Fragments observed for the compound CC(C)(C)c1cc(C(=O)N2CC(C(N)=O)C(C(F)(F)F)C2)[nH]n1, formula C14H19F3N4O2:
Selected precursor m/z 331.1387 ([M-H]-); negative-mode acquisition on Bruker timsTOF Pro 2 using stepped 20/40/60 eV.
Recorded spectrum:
STRONG: [291.126, 311.133, 271.120, 166.098, 331.138, 121.040]
MEDIUM: [248.119, 169.078]
CCS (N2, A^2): 175.1
